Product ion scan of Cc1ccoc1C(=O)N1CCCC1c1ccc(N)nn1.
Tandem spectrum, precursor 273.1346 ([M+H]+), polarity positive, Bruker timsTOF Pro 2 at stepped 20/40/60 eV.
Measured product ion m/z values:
109.0287 128
121.0762 43
131.0607 98
133.0639 420
146.0717 93
148.0875 999
191.0936 114
273.1349 342
